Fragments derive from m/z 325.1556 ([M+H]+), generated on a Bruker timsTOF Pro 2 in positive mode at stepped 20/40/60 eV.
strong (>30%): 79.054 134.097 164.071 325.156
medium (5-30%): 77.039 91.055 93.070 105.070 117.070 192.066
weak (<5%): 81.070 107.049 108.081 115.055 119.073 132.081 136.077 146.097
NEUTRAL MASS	324.1474
PRECURSOR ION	C19H21N2O3+
FRAGMENTS	164.071 C9H10NO2+; 134.097 C9H12N+; 79.054 C6H7+
DIAGNOSTIC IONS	91.055 = benzyl/tropylium; 77.039 = phenyl
FORMULA	C19H20N2O3
RDBE	11
GROUPS	amide; imide; benzene ring
SMILES	O=C(CN1C(=O)C2CC=CCC2C1=O)N1CCc2ccccc2C1
